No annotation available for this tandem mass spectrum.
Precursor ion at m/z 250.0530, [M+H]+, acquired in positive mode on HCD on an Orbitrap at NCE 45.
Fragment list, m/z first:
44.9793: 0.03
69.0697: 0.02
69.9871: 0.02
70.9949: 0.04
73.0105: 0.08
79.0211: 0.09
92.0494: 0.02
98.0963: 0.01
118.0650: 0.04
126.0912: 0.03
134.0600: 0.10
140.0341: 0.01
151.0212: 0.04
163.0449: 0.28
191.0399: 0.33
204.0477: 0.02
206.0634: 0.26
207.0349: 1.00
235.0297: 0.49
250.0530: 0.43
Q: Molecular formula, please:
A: C12H11NO3S
Q: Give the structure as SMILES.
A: Cc1nc(-c2ccc(OC)cc2)sc1C(=O)O
